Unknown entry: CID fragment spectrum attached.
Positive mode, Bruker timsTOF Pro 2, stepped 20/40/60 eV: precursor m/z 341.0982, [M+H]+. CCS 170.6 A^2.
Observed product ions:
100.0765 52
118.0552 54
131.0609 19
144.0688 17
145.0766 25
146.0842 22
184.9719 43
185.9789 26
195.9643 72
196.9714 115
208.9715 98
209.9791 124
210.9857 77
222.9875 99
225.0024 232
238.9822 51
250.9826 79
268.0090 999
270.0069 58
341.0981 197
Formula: C14H21BrN4O. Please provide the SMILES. N(C)(C(=O)N1CCCC(c2ncc(Br)cn2)C1)C(C)C.
